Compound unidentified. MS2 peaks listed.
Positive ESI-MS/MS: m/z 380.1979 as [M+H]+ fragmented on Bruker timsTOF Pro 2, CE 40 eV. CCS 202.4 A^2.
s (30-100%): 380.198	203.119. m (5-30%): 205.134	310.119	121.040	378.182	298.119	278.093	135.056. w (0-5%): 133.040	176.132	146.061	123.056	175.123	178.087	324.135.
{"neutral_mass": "379.1896", "formula": "C22H25N3O3", "rdbe": "12", "groups": "ester; amide; methoxy; aniline nitrogen; benzene ring; pyridine", "smiles": "c1cc(C(=O)OC)cc2c1N(C(=O)c1ccc(N3CCCCCC3)nc1)CC2", "name": "methyl 1-[6-(azepan-1-yl)pyridine-3-carbonyl]-2,3-dihydro-1H-indole-5-carboxylate"}
